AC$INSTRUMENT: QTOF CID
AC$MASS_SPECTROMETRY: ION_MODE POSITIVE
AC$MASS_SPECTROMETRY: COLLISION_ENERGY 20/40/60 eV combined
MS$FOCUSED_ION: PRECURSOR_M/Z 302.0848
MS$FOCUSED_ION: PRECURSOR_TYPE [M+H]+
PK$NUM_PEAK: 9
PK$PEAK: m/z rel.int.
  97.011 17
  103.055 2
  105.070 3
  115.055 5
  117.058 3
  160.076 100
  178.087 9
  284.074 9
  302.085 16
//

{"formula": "C16H15NO3S", "smiles": "O=C(O)c1cccc2c1CN(C(=O)Cc1ccsc1)CC2"}
